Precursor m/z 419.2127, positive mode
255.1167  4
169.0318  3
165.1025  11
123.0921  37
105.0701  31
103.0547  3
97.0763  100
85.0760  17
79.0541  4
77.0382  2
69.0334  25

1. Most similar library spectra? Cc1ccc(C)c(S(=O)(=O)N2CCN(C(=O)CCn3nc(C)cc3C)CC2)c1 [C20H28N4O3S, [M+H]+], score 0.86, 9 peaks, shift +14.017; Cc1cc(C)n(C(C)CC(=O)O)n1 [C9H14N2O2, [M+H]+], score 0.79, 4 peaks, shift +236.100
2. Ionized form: [M+H]+
3. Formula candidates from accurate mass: C12H31ClN8O6 (-0.2 ppm), C21H30N4O3S (+3.7 ppm), C20H35ClF4S (-7.1 ppm), C14H27FN10O2S (+7.4 ppm); 118 CHNOPSFCl formulas within 10 ppm
4. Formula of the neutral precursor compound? C21H30N4O3S
5. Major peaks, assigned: 165.1025 C9H13N2O+, 123.0921 C7H11N2+, 105.0701 C8H9+, 97.0763 C5H9N2+, 85.0760 C4H9N2+, 69.0334 C4H5O+
6. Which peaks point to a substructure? 77.0382 = phenyl
7. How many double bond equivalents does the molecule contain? 9
8. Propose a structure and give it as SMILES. Cc1cc(C)n(C(C)CC(=O)N2CCN(S(=O)(=O)c3ccc(C)c(C)c3)CC2)n1
9. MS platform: Bruker timsTOF Pro 2
10. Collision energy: 60 eV
11. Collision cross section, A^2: 199.3
